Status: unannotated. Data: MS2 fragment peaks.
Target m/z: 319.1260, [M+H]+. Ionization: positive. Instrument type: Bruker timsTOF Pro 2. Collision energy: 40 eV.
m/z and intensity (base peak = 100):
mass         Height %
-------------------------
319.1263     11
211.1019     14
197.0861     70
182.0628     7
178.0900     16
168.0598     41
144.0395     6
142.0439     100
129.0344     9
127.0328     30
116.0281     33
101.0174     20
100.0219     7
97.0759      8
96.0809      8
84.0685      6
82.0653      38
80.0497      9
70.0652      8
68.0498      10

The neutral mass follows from [M+H]+ as 319.1260 - 1.0073 = 318.1187 Da.
Searched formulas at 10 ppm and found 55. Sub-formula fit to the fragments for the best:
C10H16F2N8S +0.2 ppm, 97%
C12H22N4O2S2 +1.0 ppm, 97%
C9H18ClF3N6O +1.4 ppm, 84%
C7H17F3N8OS -3.4 ppm, 87%
Both C12H22N4O2S2 and C10H16F2N8S annotate the same product ions, yet the formula is C12H22N4O2S2 (+1.0 ppm, RDBE 4).
Explaining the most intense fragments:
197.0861 C8H13N4S+, loss of C4H10O2S
168.0598 C7H10N3S+, loss of C5H13NO2S
142.0439 C5H8N3S+, loss of C7H15NO2S
116.0281 C3H6N3S+, loss of C9H17NO2S
82.0653 C5H8N+, loss of C7H15N3O2S2
Formula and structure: C12H22N4O2S2; CCCS(=O)(=O)CCN1CCN(c2nc(C)ns2)CC1
Remember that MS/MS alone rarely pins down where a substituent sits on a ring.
